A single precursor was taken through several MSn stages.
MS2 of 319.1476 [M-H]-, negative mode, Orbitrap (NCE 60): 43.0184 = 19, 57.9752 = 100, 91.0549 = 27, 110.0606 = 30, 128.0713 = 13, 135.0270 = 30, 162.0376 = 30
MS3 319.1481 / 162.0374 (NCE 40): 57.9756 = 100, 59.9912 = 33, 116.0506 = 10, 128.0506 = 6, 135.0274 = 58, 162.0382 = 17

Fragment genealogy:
C17H23N2O2S-, minus C8H15NO2 gives C9H8NS-
FORMULA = C17H24N2O2S
SMILES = CCOC(=O)C1CCN(C(=S)NCCc2ccccc2)CC1
